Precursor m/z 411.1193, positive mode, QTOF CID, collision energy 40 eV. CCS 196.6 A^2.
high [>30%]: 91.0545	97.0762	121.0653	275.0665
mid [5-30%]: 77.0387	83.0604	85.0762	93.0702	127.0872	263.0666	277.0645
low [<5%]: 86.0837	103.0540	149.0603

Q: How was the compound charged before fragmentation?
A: [M+H]+
Q: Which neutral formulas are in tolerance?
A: C21H24ClFO3S (+0.4 ppm), C19H20F2N2O4S (+2.0 ppm), C10H19F4N6O5P (+7.2 ppm); 218 CHNOPSFCl formulas within 10 ppm
Q: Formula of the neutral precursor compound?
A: C19H20F2N2O4S
Q: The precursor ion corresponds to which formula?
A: C19H21F2N2O4S+
Q: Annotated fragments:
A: 121.0653 C8H9O+, 97.0762 C5H9N2+, 91.0545 C7H7+
Q: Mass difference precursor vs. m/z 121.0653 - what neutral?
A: C11H12F2N2O3S
Q: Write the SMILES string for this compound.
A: Cc1cccc(OCC(=O)N2CCN(S(=O)(=O)c3ccc(F)c(F)c3)CC2)c1
Q: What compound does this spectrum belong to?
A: 1-[4-(3,4-difluorobenzenesulfonyl)piperazin-1-yl]-2-(3-methylphenoxy)ethan-1-one
